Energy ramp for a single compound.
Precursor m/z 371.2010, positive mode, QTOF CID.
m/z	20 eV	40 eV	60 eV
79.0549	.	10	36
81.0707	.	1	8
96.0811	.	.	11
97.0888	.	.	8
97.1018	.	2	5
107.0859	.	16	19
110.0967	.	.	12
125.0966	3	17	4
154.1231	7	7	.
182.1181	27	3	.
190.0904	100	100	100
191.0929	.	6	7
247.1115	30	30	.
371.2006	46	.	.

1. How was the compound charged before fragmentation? [M+H]+
2. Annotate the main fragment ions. 190.0904 C8H16NO2S+, 182.1181 C10H16NO2+, 125.0966 C8H13O+, 110.0967 C7H12N+, 107.0859 C8H11+, 96.0811 C6H10N+, 79.0549 C6H7+
3. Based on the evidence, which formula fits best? C18H30N2O4S
4. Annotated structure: O=C(CCC1CCCC1)NCC(=O)N1CCCC2(CCS(=O)(=O)C2)C1
